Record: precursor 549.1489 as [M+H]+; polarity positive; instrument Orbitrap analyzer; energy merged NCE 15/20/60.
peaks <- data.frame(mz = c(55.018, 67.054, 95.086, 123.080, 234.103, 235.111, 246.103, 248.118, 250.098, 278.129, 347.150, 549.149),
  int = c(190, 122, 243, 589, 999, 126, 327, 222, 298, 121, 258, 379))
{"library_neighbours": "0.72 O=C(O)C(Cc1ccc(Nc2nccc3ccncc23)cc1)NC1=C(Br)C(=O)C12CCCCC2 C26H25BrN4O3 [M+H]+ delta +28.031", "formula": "C28H29BrN4O3"}
